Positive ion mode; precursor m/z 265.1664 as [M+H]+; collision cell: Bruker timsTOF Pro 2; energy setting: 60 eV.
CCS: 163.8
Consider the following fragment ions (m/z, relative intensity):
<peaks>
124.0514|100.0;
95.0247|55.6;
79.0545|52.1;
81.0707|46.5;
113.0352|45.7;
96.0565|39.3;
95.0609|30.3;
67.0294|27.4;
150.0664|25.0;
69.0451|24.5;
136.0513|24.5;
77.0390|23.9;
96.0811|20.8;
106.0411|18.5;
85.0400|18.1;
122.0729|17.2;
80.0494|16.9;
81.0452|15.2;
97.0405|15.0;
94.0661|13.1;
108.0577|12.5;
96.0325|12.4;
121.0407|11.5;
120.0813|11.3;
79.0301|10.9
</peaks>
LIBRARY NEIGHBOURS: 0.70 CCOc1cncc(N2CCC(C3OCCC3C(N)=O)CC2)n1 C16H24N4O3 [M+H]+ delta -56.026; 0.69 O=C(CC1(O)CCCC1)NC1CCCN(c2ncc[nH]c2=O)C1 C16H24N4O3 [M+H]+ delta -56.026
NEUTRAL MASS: 264.1586
CANDIDATE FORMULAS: C13H20N4O2 (+1.9 ppm), C10H21FN4O3 (-2.4 ppm), C12H25ClN2O2 (-5.0 ppm); 7 CHNOPSFCl formulas within 10 ppm
FORMULA: C13H20N4O2
FRAGMENTS: 150.0664 C7H8N3O+, 124.0514 C5H6N3O+, 96.0565 C4H6N3+, 95.0609 C5H7N2+, 95.0247 C4H3N2O+, 81.0707 C6H9+, 79.0545 C6H7+, 67.0294 C3H3N2+
SMILES: CCOc1cncc(N2CC(C(N)=O)CCC2C)n1
NAME: 1-(6-ethoxypyrazin-2-yl)-6-methylpiperidine-3-carboxamide
